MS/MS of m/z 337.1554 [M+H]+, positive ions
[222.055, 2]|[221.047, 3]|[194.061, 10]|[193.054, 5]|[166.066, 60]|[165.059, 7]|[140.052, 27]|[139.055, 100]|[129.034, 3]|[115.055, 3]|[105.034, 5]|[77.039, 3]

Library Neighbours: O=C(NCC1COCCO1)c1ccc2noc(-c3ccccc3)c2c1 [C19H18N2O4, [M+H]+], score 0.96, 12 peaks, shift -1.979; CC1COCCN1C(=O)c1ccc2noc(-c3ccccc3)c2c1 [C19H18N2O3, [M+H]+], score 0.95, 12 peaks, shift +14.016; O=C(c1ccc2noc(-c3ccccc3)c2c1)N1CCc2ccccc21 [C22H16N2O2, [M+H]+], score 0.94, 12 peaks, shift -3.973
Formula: C20H20N2O3
Precursor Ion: C20H21N2O3+
Groups: amide; benzene ring; morpholine
Smiles: CC1(C)CN(C(=O)c2ccc3noc(-c4ccccc4)c3c2)CCO1
Instrument: Bruker timsTOF Pro 2
Collision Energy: 60 eV
Ccs: 183.9
